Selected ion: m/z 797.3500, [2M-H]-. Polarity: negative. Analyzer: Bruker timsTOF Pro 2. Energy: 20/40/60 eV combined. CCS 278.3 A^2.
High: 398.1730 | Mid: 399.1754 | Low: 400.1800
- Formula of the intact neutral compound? C21H25N3O5
